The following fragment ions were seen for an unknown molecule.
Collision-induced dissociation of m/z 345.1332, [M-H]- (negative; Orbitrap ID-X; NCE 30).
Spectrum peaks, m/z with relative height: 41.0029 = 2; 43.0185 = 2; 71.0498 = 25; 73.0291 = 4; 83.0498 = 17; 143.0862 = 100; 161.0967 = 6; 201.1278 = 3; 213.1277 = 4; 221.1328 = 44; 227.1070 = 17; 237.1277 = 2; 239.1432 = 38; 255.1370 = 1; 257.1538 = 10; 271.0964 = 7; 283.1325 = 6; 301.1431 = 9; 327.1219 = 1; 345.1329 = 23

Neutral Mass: 346.1416
Precursor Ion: C19H21O6-
Fragments: 239.1432 C17H19O-; 221.1328 C17H17-; 143.0862 C11H11-
Formula: C19H22O6
Rdbe: 9
Class: Diterpenoids
Np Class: Terpenoids; Diterpenoids
Groups: carboxylic acid; lactone; alcohol
Name: Gibberellins
Smiles: C=C1CC23CC1(O)CCC2C12C=CC(O)C(C)(C(=O)O1)C2C3C(=O)O
